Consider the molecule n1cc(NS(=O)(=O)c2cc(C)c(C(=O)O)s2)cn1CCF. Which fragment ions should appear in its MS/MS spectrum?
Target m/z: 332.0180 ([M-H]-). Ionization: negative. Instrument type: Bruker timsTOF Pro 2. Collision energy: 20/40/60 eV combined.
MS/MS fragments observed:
288.027 999 C10H11FN3O2S2-
268.022 600 C10H10N3O2S2-
242.013 22
242.004 46
241.998 21
224.069 30
224.062 36
161.983 21
160.973 549 C5H5O2S2-
113.007 21 C5H5OS-
97.012 301 C5H5S-
81.035 33
80.985 34
80.980 43 C4HS-
70.997 64
Collision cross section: 164.7
